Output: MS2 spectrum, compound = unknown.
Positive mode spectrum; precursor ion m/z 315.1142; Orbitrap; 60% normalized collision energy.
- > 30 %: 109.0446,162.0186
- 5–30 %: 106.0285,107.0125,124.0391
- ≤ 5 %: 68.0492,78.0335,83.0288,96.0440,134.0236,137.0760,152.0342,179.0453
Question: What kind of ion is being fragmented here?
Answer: [M+H]+
Question: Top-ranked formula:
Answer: C17H15FN2O3
Question: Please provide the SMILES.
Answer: CC(CNC(=O)c1cccc2[nH]c(=O)oc12)c1cccc(F)c1
